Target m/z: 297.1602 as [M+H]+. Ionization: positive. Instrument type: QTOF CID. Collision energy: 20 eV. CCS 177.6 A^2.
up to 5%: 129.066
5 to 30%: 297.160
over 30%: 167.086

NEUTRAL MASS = 296.1525
CANDIDATE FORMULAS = C18H20N2O2 (+1.5 ppm), C17H25ClO2 (-4.7 ppm), C12H22F2N2O4 (-6.2 ppm), C11H17FN8O (+6.7 ppm), C11H25FN4S2 (+8.3 ppm); 25 CHNOPSFCl formulas within 10 ppm
FORMULA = C18H20N2O2
FRAGMENTS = 167.086 C13H11+
SMILES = NC(=O)C1CN(Cc2cccc(-c3ccccc3)c2)CCO1
